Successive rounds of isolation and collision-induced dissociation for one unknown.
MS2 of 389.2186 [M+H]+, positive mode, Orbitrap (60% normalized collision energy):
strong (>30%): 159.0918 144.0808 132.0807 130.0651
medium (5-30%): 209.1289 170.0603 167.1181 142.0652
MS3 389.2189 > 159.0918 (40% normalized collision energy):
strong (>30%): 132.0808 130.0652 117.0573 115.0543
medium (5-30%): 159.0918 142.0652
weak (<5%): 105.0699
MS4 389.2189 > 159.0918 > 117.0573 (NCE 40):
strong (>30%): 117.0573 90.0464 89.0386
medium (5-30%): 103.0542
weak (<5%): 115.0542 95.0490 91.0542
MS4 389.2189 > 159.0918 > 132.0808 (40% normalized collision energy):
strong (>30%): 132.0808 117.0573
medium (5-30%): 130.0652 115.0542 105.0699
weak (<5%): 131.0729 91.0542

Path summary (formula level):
C20H29N4O4+ -(C10H18N2O4)-> C10H11N2+ -(C2H4N)-> C8H7N+
C20H29N4O4+ -(C10H18N2O4)-> C10H11N2+ -(CHN)-> C9H10N+
FORMULA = C20H28N4O4
CLASS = Amino acids, peptides, and analogues
SMILES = CNC(=O)C(Cc1c[nH]c2ccccc12)NC(=O)C(CC(=O)NO)CC(C)C
NAME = Ilomastat
